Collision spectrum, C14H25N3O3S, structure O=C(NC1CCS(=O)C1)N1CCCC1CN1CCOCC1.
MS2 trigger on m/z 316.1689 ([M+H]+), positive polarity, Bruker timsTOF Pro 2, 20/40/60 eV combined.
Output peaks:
strong (>30%): 84.081 [C5H10N+] 171.150 [C9H19N2O+] 229.101 [C10H17N2O2S+] 316.170 [C14H26N3O3S+]
medium (5-30%): 127.087 [C6H11N2O+] 146.027 [C5H8NO2S+] 167.119 [C9H15N2O+] 197.130 [C10H17N2O2+]
